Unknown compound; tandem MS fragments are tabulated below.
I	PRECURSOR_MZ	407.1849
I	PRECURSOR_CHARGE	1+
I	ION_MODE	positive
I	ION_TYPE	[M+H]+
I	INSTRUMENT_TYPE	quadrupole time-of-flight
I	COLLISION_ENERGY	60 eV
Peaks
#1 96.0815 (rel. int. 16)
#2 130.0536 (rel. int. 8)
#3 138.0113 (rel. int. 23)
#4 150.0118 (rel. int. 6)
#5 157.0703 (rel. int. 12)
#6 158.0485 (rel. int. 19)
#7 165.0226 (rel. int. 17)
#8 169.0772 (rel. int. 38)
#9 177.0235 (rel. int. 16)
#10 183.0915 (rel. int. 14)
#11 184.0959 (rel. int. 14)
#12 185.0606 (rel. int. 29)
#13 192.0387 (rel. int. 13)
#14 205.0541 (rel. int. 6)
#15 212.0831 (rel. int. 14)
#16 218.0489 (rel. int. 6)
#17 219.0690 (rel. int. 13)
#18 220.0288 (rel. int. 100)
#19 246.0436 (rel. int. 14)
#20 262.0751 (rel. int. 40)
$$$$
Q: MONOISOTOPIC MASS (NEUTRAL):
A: 406.1772
Q: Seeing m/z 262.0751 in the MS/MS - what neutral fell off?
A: C7H15NO2
Q: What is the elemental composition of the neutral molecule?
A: C20H27ClN4O3
Q: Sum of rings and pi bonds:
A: 9
Q: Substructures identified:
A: alcohol, methoxy, urea, benzene ring, piperidine, pyrazole, aryl chloride
Q: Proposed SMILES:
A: COCC1(O)CCN(C(=O)Nc2cnn(-c3ccccc3Cl)c2C(C)C)CC1
